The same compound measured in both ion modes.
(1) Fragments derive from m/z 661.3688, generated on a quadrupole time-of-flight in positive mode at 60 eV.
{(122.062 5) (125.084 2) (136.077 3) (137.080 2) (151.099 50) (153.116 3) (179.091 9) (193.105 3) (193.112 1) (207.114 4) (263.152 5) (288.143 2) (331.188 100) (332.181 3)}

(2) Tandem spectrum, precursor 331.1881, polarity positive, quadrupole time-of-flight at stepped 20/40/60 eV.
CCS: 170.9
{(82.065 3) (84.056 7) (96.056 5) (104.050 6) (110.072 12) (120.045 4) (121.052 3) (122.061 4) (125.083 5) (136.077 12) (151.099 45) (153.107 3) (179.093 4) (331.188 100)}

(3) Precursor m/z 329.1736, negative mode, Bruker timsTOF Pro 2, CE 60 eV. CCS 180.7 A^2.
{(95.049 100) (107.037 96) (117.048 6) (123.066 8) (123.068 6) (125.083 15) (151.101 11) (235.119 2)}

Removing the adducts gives 330.1808 from 661.3688 as [2M+H]+, 330.1808 from 331.1881 as [M+H]+, 330.1809 from 329.1736 as [M-H]-.
Neutral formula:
C16H22N6O2
Identify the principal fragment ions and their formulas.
from the [2M+H]+ precursor, 331.188 C16H23N6O2+; 207.114 C11H15N2O2+; 179.091 C8H11N4O+; 151.099 C7H11N4+; 122.062 C7H8NO+
Chemical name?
N-[2-(2-methoxypyridin-3-yl)ethyl]-3,7-dimethyl-5H,6H,7H,8H-[1,2,4]triazolo[4,3-a]pyrazine-6-carboxamide
What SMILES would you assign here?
COc1ncccc1CCNC(=O)C1Cn2c(C)nnc2CN1C
